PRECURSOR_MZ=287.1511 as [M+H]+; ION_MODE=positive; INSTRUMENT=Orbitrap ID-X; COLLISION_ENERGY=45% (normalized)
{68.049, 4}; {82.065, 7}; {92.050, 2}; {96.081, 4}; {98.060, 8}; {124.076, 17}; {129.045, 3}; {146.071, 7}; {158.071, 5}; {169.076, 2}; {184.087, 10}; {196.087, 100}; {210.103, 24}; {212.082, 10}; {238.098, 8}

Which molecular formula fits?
C15H18N4O2
Unsaturation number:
9
Structure, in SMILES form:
CNC(=O)CC1CN(c2ncc3ccccc3n2)CC1O
